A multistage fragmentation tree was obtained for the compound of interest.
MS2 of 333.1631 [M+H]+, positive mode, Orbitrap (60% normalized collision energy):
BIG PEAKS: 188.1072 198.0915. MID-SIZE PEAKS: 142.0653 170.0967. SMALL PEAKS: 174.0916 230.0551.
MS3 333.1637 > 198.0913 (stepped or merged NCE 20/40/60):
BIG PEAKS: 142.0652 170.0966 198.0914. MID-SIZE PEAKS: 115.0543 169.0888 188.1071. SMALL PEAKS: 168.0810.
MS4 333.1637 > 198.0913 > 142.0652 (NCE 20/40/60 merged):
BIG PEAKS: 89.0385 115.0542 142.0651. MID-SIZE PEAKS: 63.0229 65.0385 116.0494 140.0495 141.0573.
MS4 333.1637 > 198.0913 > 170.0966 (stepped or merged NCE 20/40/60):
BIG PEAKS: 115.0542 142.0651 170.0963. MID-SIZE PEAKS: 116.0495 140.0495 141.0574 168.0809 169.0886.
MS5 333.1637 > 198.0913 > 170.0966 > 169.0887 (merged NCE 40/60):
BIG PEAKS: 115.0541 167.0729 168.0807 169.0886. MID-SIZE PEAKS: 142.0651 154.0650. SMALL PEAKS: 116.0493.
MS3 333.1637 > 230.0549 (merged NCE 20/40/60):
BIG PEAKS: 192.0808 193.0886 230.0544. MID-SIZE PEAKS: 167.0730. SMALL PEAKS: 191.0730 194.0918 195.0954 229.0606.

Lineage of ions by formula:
C18H25N2O2S+ -(C5H13NOS)-> C13H12NO+ -(C3H4O)-> C10H8N+
C18H25N2O2S+ -(C5H13NOS)-> C13H12NO+ -(CO)-> C12H12N+ -(H)-> C12H11N+
Formula	C18H24N2O2S
Name	EiM08-40300
Smiles	CSCCC(CO)NC(=O)c1ccc2[nH]c3c(c2c1)CCCC3
